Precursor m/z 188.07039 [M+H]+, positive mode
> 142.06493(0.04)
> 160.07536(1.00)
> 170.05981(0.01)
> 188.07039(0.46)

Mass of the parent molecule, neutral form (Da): 187.0633
Possible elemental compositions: C11H9NO2 (-1.1 ppm), C6H10ClN5 (+3.4 ppm)
Deduce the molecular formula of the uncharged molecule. C11H9NO2
Peak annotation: 160.07536 C10H10NO+; 142.06493 C10H8N+
Unsaturation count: 8
Suggested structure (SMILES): Cc1ccc2nc(C(=O)O)ccc2c1
Which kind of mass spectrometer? Orbitrap ID-X
Which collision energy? NCE 20%
